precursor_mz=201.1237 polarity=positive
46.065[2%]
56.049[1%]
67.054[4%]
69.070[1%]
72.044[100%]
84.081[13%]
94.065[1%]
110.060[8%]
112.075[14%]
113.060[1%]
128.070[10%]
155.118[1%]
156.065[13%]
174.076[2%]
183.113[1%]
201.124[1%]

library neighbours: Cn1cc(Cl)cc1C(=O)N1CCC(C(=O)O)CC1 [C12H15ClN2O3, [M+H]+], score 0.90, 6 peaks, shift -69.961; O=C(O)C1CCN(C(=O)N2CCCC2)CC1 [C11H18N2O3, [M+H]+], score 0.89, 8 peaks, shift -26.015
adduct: [M+H]+
neutral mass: 200.1161
formula: C9H16N2O3
neutral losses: C2H7N (dimethylamine or ethylamine) to 156.065
name: 1-(dimethylcarbamoyl)piperidine-4-carboxylic acid
smiles: CN(C)C(=O)N1CCC(C(=O)O)CC1
instrument: Orbitrap ID-X
collision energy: NCE 30
